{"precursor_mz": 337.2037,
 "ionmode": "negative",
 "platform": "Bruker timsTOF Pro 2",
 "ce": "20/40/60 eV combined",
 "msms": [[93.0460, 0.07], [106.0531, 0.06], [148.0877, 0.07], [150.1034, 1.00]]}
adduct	[M-H]-
formula	C20H26N4O
fragments	150.1034 C8H12N3-, 148.0877 C8H10N3-, 106.0531 C6H6N2-, 93.0460 C5H5N2-
smiles	O=C(NC(c1ccccc1)C1CCC1)N1CCC(c2c[nH]cn2)CC1
